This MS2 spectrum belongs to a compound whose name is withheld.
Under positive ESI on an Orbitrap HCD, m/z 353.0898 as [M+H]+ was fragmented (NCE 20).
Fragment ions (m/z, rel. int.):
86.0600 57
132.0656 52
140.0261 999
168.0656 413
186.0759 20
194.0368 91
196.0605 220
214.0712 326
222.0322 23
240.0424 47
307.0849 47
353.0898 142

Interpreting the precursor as [M+H]+ gives M = 353.0898 - 1.0073, i.e. 352.0825 Da.
For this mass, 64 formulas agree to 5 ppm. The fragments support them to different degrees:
C16H17ClN2O5 -0.2 ppm, 100%
C15H17N2O6P +0.3 ppm, 100%
C11H14F2N4O7 -1.5 ppm, 100%
C14H13FN4O6 +1.7 ppm, 100%
Fragments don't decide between C16H17ClN2O5 and C15H17N2O6P here. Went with C16H17ClN2O5 (-0.2 ppm, RDBE 9).
Assigned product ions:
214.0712 C9H12NO5+, loss of C7H6ClN
196.0605 C9H10NO4+, loss of C7H8ClNO
194.0368 C10H9ClNO+, loss of C6H9NO4
168.0656 C8H10NO3+, loss of C8H8ClNO2
140.0261 C7H7ClN+, loss of C9H11NO5
132.0656 C5H10NO3+, loss of C11H8ClNO2
86.0600 C4H8NO+, loss of C12H10ClNO4
Structure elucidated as C1C(=O)N(c2ccccc2Cl)CC1C(=O)NC1(C(=O)O)CCOC1; its formula is C16H17ClN2O5.
